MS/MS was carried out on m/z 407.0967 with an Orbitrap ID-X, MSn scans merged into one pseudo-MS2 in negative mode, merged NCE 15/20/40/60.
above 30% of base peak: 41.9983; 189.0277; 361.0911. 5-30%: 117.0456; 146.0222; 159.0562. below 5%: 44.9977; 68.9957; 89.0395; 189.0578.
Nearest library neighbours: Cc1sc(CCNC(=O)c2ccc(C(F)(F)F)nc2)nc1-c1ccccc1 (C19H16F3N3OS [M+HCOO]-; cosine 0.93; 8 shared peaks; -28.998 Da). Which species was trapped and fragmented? [M+HCOO]-. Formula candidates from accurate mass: C10H21F2N4O4PS (-1.2 ppm), C17H13F3N4O2 (-1.6 ppm), C16H20F2O5S (-4.0 ppm), C12H16F6N4S (-4.1 ppm); 64 CHNOPSFCl formulas within 5 ppm. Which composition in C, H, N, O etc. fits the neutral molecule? C17H13F3N4O2. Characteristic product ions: 41.9983 = cyanate. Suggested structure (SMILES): O=C(NCCc1nnc(-c2ccccc2)o1)c1ccnc(C(F)(F)F)c1.
